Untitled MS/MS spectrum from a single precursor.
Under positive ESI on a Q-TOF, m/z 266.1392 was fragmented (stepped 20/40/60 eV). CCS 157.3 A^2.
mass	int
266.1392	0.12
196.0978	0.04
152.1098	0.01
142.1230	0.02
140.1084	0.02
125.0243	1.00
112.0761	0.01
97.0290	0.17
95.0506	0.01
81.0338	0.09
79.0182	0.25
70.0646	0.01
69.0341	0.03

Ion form [M+H]+; neutral M computed as 266.1392 - 1.0073 = 265.1319.
Accurate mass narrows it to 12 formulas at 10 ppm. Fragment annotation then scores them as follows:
C14H19NO4 +1.9 ppm, 99%
C12H21F2NOS +2.8 ppm, 75%
C9H20ClN5O2 +5.2 ppm, 68%
C12H16FN5O -7.4 ppm, 27%
Anyone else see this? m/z 97.0290 fits C5H5O2+ from C14H19NO4 but nothing from C12H21F2NOS.
Formula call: C14H19NO4 | +1.9 ppm | RDBE 6
Reading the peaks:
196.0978 C10H14NO3+, loss of C4H6O
125.0243 C6H5O3+, loss of C8H15NO
97.0290 C5H5O2+, loss of C9H15NO2
81.0338 C5H5O+, loss of C9H15NO3
79.0182 C5H3O+, loss of C9H17NO3
The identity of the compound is C1CC1N(Cc1ccc(C(=O)O)o1)CC1CCOC1, formula C14H19NO4.
